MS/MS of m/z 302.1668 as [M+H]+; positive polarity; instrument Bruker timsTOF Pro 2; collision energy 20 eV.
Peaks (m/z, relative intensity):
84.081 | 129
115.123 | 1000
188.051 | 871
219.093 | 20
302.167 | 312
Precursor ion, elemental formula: C17H21FN3O+
Label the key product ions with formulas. 188.051 C11H7FNO+, 115.123 C6H15N2+, 84.081 C5H10N+
Interpret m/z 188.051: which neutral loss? C6H14N2
Hallmark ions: 84.081 = tetrahydropyridinium (piperidine type)
Which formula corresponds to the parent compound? C17H20FN3O
RDB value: 9
Functional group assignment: amide; secondary amine; benzene ring; piperidine; aryl fluoride
Proposed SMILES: CNC1CCN(C(=O)c2c[nH]cc2-c2ccc(F)cc2)CC1
